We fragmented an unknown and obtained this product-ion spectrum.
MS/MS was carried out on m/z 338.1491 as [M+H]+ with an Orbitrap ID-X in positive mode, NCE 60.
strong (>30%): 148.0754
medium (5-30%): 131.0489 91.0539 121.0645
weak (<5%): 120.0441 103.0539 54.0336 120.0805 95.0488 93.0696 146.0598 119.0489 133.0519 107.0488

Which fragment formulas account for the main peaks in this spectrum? 148.0754 C9H10NO+; 131.0489 C9H7O+; 121.0645 C8H9O+; 120.0441 C7H6NO+; 91.0539 C7H7+
Seeing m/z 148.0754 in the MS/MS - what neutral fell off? C10H10N2O2
Chemical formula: C19H19N3O3
Can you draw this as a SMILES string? COc1cc(-c2noc(C3NCCOc4ccccc43)n2)ccc1C
